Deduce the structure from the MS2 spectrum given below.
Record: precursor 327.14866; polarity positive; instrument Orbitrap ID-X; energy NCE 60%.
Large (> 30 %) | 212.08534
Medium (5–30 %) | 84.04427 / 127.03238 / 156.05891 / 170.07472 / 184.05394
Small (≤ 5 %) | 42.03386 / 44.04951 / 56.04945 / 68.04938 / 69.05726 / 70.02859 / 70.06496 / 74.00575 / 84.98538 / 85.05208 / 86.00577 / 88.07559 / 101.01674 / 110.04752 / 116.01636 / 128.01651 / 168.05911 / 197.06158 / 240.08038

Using [M+H]+, the arithmetic 327.14866 - 1.0073 gives 326.1414 Da for M.
20 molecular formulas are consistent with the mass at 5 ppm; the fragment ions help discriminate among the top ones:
C14H22N4O3S +0.4 ppm, 100%
C13H24ClFN2O4 +1.6 ppm, 94%
C12H24FN2O5P +2.1 ppm, 96%
Given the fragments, C14H22N4O3S is the most plausible formula (+0.4 ppm; RDBE 6).
Diagnostic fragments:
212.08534 C9H14N3OS+, loss of C5H9NO2
184.05394 C7H10N3OS+, loss of C7H13NO2
170.07472 C7H12N3S+, loss of C7H11NO3
156.05891 C6H10N3S+, loss of C8H13NO3
127.03238 C5H7N2S+, loss of C9H16N2O3
84.98538 C2HN2S+, loss of C12H22N2O3
84.04427 C4H6NO+, loss of C10H17N3O2S
We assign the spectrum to 2-(morpholine-4-carbonyl)-4-[5-(propan-2-yl)-1,3,4-thiadiazol-2-yl]morpholine, formula C14H22N4O3S, SMILES CC(C)c1nnc(N2CCOC(C(=O)N3CCOCC3)C2)s1.
